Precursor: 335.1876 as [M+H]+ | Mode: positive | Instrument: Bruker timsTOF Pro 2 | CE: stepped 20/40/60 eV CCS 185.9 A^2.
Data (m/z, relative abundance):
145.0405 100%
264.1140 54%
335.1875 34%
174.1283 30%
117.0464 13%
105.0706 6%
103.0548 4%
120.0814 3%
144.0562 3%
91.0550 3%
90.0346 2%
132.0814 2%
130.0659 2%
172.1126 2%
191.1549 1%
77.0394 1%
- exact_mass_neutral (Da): 334.1794
- Ion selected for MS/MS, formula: C20H23N4O+
- Write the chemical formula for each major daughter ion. 264.1140 C16H14N3O+; 174.1283 C12H16N+; 145.0405 C8H5N2O+; 117.0464 C7H5N2+; 105.0706 C8H9+
- m/z 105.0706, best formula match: C8H9+
- Identify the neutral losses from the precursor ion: C4H9N (pyrrolidine) to 264.1140
- Characteristic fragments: 91.0550 = benzyl/tropylium
- From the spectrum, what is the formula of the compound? C20H22N4O
- Compute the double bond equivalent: 12
- Which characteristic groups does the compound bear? amide; tertiary amine; benzene ring; pyridine; pyrrolidine
- Deduced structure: O=C(NC(CN1CCCC1)c1ccccc1)c1c[nH]c2ncccc12
